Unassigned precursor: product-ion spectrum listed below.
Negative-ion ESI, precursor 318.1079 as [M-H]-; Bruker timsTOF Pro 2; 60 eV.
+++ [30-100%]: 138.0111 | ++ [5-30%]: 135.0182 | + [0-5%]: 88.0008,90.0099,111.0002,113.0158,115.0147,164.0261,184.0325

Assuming [M-H]-, subtracting the adduct gives 318.1079 + 1.0073 = 319.1152 Da for the neutral.
Entry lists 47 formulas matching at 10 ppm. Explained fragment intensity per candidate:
C9H18N7O4P -1.9 ppm, 99%
C13H16F3N3O3 +2.5 ppm, 100%
C13H19F2N3O2S -4.5 ppm, 100%
Tied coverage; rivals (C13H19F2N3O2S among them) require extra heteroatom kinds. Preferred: C13H16F3N3O3, +2.5 ppm, RDBE 6.
Fragment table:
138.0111 C5HFN3O-, loss of C8H14F2O2
135.0182 C4H2F3N2-, loss of C9H13NO3
Q: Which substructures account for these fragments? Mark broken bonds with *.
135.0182 *c1nc[nH]c1C(F)(F)F
Spectrum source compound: O=C(NC1CC(O)C12CCOCC2)c1nc[nH]c1C(F)(F)F, C13H16F3N3O3.
